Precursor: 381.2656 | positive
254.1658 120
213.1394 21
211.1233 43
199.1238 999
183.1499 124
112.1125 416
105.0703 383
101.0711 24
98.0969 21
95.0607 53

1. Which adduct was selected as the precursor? [M+H]+
2. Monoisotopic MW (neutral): 380.2576
3. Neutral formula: C23H32N4O
4. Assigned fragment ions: 254.1658 C16H20N3+; 199.1238 C13H15N2+; 183.1499 C10H19N2O+; 112.1125 C7H14N+; 105.0703 C8H9+
5. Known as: N-cyclohexyl-2-[1-(2-phenylethyl)-1H,4H,5H,6H,7H-imidazo[4,5-c]pyridin-5-yl]propanamide
6. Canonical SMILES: CC(C(=O)NC1CCCCC1)N1CCc2c(ncn2CCc2ccccc2)C1
7. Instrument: Bruker timsTOF Pro 2
8. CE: 40 eV
9. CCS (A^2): 196.3
